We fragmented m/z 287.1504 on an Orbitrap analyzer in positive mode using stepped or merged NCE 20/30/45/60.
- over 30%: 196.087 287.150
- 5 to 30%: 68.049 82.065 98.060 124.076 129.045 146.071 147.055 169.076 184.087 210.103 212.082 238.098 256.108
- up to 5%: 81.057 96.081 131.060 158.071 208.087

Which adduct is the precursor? [M+H]+
Elemental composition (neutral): C15H18N4O2
Please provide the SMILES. n1cc2ccccc2nc1N1CC(O)C(CC(=O)NC)C1
